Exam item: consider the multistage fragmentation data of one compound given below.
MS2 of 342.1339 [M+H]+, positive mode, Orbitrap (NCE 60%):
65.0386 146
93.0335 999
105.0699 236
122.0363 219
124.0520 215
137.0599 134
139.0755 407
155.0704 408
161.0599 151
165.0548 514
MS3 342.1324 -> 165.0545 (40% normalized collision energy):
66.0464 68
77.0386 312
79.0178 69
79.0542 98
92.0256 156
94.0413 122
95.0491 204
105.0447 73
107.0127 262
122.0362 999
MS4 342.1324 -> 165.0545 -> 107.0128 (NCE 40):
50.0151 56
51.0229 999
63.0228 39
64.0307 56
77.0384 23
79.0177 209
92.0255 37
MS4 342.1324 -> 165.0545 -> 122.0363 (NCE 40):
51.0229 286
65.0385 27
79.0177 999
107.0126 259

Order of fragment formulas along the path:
C19H20NO5+ -(C10H11NO2)-> C9H9O3+ -(C3H6O)-> C6H3O2+
C19H20NO5+ -(C10H11NO2)-> C9H9O3+ -(C2H3O)-> C7H6O2+
Q: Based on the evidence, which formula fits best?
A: C19H19NO5
Q: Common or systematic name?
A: N-[2,2-bis(furan-2-yl)ethyl]-3,5-dimethoxybenzamide
Q: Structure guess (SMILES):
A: COc1cc(OC)cc(C(=O)NCC(c2ccco2)c2ccco2)c1
